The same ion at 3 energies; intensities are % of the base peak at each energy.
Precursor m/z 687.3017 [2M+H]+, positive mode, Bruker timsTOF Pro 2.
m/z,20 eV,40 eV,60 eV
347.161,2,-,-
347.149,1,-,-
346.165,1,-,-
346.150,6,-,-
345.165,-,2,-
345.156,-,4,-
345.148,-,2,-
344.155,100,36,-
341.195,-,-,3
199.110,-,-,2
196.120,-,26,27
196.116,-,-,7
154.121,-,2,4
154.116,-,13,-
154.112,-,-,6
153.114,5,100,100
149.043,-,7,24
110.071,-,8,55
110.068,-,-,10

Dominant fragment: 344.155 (C17H22N5OS+) at low energy, 153.114 (C7H13N4+) at high energy.
Determine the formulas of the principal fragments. 344.155 C17H22N5OS+, 196.120 C8H14N5O+, 153.114 C7H13N4+, 149.043 C9H9S+, 110.071 C5H8N3+. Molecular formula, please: C17H21N5OS. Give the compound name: 1-(3,4-dihydro-2H-1-benzothiopyran-4-yl)-3-methyl-3-({5H,6H,7H-pyrrolo[2,1-c][1,2,4]triazol-3-yl}methyl)urea. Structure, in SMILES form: CN(Cc1nnc2n1CCC2)C(=O)NC1CCSc2ccccc21.
